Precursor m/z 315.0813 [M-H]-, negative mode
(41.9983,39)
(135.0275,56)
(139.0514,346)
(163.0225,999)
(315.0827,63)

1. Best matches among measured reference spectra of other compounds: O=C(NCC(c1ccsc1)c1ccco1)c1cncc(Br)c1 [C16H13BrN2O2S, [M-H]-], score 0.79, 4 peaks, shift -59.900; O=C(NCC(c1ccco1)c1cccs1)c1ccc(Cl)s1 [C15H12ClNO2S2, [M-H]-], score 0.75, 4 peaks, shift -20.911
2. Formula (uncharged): C16H16N2O3S
3. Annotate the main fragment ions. 163.0225 C9H7OS-, 139.0514 C6H7N2O2-, 135.0275 C8H7S-
4. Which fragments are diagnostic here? 41.9983 = cyanate
5. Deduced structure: Cc1noc(C)c1C(=O)NCC(c1ccco1)c1cccs1
6. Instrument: Orbitrap ID-X
7. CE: 20% (normalized)
